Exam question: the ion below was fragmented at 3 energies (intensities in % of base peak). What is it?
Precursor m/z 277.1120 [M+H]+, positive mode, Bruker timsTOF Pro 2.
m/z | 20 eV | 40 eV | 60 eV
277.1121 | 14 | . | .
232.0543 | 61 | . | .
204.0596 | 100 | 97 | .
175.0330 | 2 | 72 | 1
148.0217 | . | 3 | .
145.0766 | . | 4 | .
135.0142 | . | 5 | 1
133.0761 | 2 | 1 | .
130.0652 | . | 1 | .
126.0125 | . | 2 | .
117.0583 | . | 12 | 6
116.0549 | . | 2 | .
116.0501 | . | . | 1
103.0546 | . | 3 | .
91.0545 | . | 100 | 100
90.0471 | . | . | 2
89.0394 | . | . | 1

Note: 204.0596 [C10H10N3S+] is the top peak at low CE, replaced by 91.0545 [C7H7+] once the energy is high.
fragments	232.0543 C11H10N3OS+, 204.0596 C10H10N3S+, 175.0330 C9H7N2S+, 91.0545 C7H7+
formula	C13H16N4OS
smiles	CCNC(=O)CNc1nnc(Cc2ccccc2)s1
